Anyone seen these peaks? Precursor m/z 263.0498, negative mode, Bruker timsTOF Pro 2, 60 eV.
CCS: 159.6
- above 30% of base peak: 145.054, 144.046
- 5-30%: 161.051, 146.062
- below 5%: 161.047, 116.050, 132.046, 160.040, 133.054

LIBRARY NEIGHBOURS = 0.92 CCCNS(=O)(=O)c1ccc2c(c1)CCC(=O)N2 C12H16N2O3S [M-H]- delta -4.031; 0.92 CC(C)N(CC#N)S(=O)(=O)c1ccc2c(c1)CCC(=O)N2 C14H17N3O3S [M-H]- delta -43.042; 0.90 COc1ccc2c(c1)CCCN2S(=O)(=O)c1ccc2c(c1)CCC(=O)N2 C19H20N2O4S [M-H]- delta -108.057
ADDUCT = [M-H]-
NEUTRAL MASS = 264.0569
FORMULA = C12H12N2O3S
RDBE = 8
SMILES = C#CCNS(=O)(=O)c1ccc2c(c1)CCC(=O)N2
